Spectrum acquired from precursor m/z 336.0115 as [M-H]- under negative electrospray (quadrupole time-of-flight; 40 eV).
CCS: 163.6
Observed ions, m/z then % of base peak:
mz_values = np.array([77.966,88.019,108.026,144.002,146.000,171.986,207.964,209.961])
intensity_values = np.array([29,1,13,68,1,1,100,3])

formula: C12H13ClFNO5S
smiles: O=C(O)CC1(NS(=O)(=O)c2cc(F)ccc2Cl)CCOC1
